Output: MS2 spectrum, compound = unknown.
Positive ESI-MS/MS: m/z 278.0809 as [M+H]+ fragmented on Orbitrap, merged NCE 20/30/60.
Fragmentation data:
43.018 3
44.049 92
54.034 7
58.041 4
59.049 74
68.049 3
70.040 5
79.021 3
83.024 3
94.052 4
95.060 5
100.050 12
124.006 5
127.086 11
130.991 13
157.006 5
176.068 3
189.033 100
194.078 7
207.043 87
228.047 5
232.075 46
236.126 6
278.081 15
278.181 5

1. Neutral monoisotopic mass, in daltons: 277.0732
2. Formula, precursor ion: C9H16N3O5S+
3. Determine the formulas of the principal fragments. 189.033 C6H9N2O3S+, 59.049 C3H7O+, 44.049 C2H6N+
4. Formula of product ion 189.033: C6H9N2O3S+
5. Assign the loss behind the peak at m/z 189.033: C3H7NO2
6. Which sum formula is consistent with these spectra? C9H15N3O5S
7. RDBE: 4
8. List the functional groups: carboxylic acid; methoxy; sulfonamide; pyrazole
9. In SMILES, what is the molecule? COCCn1cc(S(=O)(=O)N(C)CC(=O)O)cn1
